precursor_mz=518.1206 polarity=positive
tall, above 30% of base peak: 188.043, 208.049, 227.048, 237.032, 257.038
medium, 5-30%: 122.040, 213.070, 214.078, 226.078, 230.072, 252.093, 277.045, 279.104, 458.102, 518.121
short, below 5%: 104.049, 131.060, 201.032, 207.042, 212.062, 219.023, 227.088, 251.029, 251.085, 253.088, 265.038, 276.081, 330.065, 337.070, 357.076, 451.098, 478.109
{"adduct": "[M+H]+", "formula": "C25H14F7N5", "fragments": "478.109 C25H13F5N5+, 458.102 C25H12F4N5+, 337.070 C18H8F3N4+, 226.078 C13H9FN3+, 214.078 C12H9FN3+, 212.062 C12H7FN3+", "class": "Pyridazines and derivatives", "groups": "benzene ring, pyridine, imidazole, trifluoromethyl, aryl fluoride", "name": "Tegobuvir", "smiles": "Fc1ccccc1-c1nc2ccn(Cc3ccc(-c4ccc(C(F)(F)F)cc4C(F)(F)F)nn3)cc-2n1", "instrument": "Orbitrap ID-X", "collision_energy": "60% (normalized)"}
